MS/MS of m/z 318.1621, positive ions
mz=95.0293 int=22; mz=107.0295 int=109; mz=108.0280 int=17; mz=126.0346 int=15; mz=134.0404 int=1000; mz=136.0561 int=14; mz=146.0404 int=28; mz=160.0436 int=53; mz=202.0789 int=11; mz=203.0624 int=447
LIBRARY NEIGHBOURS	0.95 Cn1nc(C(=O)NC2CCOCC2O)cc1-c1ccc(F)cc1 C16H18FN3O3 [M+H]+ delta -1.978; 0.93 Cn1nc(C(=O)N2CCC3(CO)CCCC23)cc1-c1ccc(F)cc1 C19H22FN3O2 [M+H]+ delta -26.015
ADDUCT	[M+H]+
FORMULA	C17H20FN3O2
FRAGMENTS	203.0624 C11H8FN2O+, 160.0436 C9H5FN2+
GROUPS	amide, methoxy, benzene ring, pyrazole, aryl fluoride
SMILES	COC1CCCC1NC(=O)c1cc(-c2ccc(F)cc2)n(C)n1
INSTRUMENT	Bruker timsTOF Pro 2
COLLISION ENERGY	60 eV
CCS	177.7
